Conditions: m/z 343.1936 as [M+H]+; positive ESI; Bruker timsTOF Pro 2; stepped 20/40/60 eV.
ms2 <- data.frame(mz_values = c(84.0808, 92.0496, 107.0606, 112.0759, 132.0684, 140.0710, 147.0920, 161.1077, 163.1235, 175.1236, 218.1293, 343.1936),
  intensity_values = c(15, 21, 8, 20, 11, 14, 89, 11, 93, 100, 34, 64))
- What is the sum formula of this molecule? C19H23FN4O
- Identity: 3-[(2-fluorophenyl)methyl]-1-{[2-(piperidin-1-yl)pyridin-3-yl]methyl}urea
- Structure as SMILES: O=C(NCc1ccccc1F)NCc1cccnc1N1CCCCC1
